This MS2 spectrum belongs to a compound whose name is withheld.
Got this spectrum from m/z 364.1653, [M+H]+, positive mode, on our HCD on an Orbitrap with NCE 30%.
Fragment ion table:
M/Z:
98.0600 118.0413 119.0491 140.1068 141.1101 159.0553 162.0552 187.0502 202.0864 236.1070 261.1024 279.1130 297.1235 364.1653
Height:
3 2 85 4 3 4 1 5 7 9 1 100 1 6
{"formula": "C21H21N3O3", "smiles": "O=C(Nc1ccc2c(c1)C(=O)NCC2)c1ccc(CN2CCCC2=O)cc1"}
